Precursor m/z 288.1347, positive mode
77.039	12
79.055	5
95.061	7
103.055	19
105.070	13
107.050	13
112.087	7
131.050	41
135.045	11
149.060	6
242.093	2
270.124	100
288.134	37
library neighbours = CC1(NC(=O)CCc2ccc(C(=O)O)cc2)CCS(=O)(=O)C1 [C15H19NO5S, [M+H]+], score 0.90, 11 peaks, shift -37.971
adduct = [M+H]+
neutral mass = 287.1270
candidate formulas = C15H17N3O3 (+1.5 ppm), C9H23Cl2N5O (-1.9 ppm), C12H24ClF2NS (-4.1 ppm); 28 CHNOPSFCl formulas within 10 ppm
formula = C15H17N3O3
fragments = 270.124 C15H16N3O2+; 131.050 C9H7O+; 103.055 C8H7+
rdbe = 9
smiles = CCn1cc(NC(=O)CCc2ccc(C(=O)O)cc2)cn1
name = 4-{2-[(1-ethyl-1H-pyrazol-4-yl)carbamoyl]ethyl}benzoic acid
instrument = Bruker timsTOF Pro 2
collision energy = 20/40/60 eV combined
ccs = 164.6
